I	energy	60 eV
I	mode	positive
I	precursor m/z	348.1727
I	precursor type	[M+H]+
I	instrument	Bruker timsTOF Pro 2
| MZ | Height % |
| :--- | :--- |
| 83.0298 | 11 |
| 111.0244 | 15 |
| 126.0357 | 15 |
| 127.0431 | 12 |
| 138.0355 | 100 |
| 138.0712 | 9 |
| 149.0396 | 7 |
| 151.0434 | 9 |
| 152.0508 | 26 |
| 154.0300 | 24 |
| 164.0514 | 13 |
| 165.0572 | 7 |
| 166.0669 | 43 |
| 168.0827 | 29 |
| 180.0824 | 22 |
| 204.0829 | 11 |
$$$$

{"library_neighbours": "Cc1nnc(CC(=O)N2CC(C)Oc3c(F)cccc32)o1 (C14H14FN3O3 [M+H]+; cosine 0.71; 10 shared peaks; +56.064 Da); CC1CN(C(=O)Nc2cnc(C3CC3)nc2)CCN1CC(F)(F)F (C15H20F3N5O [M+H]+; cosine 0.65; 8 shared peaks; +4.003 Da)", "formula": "C18H22FN3O3", "fragments": "180.0824 C10H11FNO+; 168.0827 C9H11FNO+; 166.0669 C9H9FNO+; 154.0300 C7H5FNO2+; 152.0508 C8H7FNO+; 138.0355 C7H5FNO+; 126.0357 C6H5FNO+; 111.0244 C6H4FO+", "smiles": "CC1CN(C(=O)CCc2nc(C(C)(C)C)no2)c2cccc(F)c2O1"}
